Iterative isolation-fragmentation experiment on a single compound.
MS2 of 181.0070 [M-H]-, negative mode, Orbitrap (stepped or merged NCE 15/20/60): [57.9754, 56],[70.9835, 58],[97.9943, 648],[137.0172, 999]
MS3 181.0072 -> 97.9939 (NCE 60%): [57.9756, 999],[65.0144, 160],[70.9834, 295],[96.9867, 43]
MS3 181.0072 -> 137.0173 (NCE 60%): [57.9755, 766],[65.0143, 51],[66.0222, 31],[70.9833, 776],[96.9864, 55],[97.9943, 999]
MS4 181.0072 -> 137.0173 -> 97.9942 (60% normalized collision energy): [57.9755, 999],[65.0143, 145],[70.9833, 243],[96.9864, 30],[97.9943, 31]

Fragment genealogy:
C7H5N2O2S- -(CO2)-> C6H5N2S- -(C3H3)-> C3H2N2S-
Molecular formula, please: C7H6N2O2S
Best-matching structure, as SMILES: Cc1c(C(=O)O)sc2nccn12
